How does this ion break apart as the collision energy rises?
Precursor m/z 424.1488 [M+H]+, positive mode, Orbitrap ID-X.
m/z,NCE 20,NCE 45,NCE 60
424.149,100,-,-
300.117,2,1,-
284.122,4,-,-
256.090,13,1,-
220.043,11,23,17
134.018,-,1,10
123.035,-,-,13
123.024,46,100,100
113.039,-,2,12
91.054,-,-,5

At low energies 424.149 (C23H23FN3O2S+) dominates the spectrum; 123.024 (C7H4FO+) does so at high energies.
{"formula": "C23H22FN3O2S", "smiles": "O=C(c1ccc(F)cc1)N1CCCN(C(=O)c2csc(Cc3ccccc3)n2)CC1"}
